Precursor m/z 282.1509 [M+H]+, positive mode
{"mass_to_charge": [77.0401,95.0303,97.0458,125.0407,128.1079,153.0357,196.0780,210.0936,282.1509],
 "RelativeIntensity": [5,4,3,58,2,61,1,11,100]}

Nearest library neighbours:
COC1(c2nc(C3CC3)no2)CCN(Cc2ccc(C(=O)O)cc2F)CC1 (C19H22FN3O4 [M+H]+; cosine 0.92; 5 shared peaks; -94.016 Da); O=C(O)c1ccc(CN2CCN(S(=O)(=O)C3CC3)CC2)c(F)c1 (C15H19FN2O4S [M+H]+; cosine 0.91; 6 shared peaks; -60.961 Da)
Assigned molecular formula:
C15H20FNO3
Molecular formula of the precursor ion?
C15H21FNO3+
Anyone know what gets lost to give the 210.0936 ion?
C4H8O
SMILES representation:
CCN(Cc1ccc(C(=O)O)cc1F)CC1CCOC1
Name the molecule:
4-({ethyl[(oxolan-3-yl)methyl]amino}methyl)-3-fluorobenzoic acid
Instrument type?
Bruker timsTOF Pro 2
Energy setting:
stepped 20/40/60 eV
Collision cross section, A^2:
162.8
